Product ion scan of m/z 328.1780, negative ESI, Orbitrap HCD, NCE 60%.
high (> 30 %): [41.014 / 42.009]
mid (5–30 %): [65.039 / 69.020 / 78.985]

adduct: [M-H]-
formula: C17H23N5O2
precursor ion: C17H22N5O2-
fragments: 69.020 CHN4-, 65.039 C5H5-
smiles: CCC(CC(=O)N1CCC(O)(c2nn[nH]n2)CC1)c1ccccc1
